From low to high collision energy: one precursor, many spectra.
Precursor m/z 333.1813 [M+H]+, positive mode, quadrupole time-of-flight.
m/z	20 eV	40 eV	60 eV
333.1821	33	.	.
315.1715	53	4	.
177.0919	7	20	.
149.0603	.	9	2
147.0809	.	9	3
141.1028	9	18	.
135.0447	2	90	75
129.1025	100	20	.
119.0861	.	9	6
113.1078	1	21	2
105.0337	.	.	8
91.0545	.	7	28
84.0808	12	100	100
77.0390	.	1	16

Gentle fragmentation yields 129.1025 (C6H13N2O+) as the main ion, while stronger fragmentation makes 84.0808 (C5H10N+) the main ion.
Fragments: 315.1715 C18H23N2O3+, 177.0919 C11H13O2+, 141.1028 C7H13N2O+, 135.0447 C8H7O2+, 129.1025 C6H13N2O+, 113.1078 C6H13N2+, 91.0545 C7H7+, 84.0808 C5H10N+
Formula: C18H24N2O4
Smiles: CC1(C)Cc2cccc(OCC(=O)NC3CCCCNC3=O)c2O1
